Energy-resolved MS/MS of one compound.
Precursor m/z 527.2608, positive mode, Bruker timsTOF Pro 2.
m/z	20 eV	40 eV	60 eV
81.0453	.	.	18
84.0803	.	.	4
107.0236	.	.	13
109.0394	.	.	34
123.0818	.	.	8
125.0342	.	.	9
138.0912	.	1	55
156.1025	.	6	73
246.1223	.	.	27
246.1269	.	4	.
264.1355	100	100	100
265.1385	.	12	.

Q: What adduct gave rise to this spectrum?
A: [2M+H]+
Q: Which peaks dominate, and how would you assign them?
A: 264.1355 C13H18N3O3+; 156.1025 C8H14NO2+; 109.0394 C5H5N2O+; 107.0236 C5H3N2O+; 81.0453 C4H5N2+
Q: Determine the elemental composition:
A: C13H17N3O3
Q: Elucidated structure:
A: O=C(O)CCC1CCCCN1C(=O)c1ccnnc1
Q: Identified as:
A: 3-[1-(pyridazine-4-carbonyl)piperidin-2-yl]propanoic acid
